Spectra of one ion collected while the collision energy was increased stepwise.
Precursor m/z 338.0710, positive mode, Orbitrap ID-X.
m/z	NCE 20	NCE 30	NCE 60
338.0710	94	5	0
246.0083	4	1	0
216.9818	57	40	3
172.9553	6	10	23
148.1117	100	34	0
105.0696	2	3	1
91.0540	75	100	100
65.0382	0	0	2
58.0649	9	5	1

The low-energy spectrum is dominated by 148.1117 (C10H14N+), the high-energy spectrum by 91.0540 (C7H7+).
Adduct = [M+H]+
Fragments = 216.9818 C9H7Cl2O2+; 172.9553 C7H3Cl2O+; 148.1117 C10H14N+; 91.0540 C7H7+
Formula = C17H17Cl2NO2
Name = 2-[benzyl(methyl)amino]ethyl 2,4-dichlorobenzoate
Smiles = CN(CCOC(=O)c1ccc(Cl)cc1Cl)Cc1ccccc1
